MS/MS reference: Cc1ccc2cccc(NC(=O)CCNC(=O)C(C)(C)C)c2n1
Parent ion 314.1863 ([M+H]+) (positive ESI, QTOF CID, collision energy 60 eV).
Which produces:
(72.045 10)
(102.091 8)
(115.054 37)
(117.058 7)
(129.058 16)
(142.066 26)
(144.069 19)
(154.065 7)
(158.084 11)
(159.092 100)
(167.073 8)
(168.081 7)
(171.092 7)
(180.069 7)
(183.092 6)
(188.062 8)
(189.046 7)
(193.076 34)
(195.092 40)
Ion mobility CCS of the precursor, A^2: 176.4
